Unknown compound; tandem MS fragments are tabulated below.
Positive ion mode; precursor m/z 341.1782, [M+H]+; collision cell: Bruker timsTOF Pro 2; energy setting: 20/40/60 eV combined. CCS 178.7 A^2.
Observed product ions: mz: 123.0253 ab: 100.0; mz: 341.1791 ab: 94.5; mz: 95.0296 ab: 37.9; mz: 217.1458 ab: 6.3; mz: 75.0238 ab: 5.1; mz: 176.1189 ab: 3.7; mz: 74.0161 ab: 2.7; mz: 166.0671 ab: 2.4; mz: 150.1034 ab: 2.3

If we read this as [M+H]+, the neutral should be 341.1782 - 1.0073 = 340.1709 Da.
Accurate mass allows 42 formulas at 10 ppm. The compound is C19H21FN4O (+2.9 ppm, 11 rings plus double bonds).
Breaking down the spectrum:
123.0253 C7H4FO+, loss of C12H18N4
95.0296 C6H4F+, loss of C13H18N4O
Rough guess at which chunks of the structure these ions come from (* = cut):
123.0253 *C(=O)c1ccc(F)cc1
95.0296 *c1ccc(F)cc1
Correct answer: O=C(c1ccc(F)cc1)N1CCN(c2ncc3c(n2)CCCC3)CC1 with formula C19H21FN4O
